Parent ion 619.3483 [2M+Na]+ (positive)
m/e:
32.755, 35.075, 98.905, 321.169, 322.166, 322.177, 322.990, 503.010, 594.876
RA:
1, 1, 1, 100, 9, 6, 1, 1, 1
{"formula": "C17H22N4O", "instrument": "Bruker timsTOF Pro 2", "collision_energy": "20 eV", "ccs": "245.7"}
